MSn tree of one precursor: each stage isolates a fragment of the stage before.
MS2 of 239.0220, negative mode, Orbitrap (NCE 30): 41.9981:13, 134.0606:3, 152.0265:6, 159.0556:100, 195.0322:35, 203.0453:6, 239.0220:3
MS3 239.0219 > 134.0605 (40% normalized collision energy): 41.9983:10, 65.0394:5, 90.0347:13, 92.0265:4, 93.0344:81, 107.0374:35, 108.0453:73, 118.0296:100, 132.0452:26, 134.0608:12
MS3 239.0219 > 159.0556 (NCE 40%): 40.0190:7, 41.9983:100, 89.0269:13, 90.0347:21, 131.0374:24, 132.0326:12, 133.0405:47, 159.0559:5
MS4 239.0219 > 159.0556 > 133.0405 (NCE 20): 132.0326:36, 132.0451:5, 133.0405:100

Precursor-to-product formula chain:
C10H8ClN2O3- -(C2ClNO2)-> C8H8NO-
C10H8ClN2O3- -(CHClO2)-> C9H7N2O- -(C2H2)-> C7H5N2O-
Question: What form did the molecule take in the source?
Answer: [M-H]-
Question: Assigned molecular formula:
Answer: C10H9ClN2O3
Question: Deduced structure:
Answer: O=C(O)c1ccc(Cl)c(N2CCNC2=O)c1
